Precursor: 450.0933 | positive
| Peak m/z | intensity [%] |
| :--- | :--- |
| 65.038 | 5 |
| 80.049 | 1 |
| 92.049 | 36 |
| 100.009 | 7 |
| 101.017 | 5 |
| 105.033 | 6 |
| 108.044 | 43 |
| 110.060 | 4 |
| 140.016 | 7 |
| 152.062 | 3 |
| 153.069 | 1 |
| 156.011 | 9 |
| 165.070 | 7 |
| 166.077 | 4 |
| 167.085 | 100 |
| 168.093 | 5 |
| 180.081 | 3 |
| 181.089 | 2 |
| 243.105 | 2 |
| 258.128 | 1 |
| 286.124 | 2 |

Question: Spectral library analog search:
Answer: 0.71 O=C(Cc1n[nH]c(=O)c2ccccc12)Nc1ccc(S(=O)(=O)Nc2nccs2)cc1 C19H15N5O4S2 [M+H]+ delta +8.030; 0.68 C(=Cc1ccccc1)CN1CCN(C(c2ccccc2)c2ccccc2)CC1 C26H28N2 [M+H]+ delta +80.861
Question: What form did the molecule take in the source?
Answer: [M+H]+
Question: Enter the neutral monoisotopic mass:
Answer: 449.0868
Question: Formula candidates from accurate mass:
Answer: C18H20ClN7OS2 (+0.2 ppm), C22H15N3O8 (+0.2 ppm), C26H15F4NS (-0.2 ppm), C23H19N3O3S2 (-1.7 ppm), C17H16ClN7O6 (+2.1 ppm); 152 CHNOPSFCl formulas within 5 ppm
Question: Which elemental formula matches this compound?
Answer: C23H19N3O3S2
Question: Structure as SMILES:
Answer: O=C(Nc1ccc(S(=O)(=O)Nc2nccs2)cc1)C(c1ccccc1)c1ccccc1
Question: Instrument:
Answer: Orbitrap ID-X
Question: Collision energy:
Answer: 60% (normalized)
